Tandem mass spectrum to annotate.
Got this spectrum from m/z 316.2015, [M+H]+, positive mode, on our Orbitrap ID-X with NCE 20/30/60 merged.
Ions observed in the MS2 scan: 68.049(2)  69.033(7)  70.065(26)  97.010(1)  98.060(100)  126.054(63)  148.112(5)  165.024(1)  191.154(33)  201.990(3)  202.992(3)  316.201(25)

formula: C18H25N3O2
rdbe: 8
smiles: Cc1cccc(C)c1N1CCN(C(=O)CN2CCCC2=O)CC1
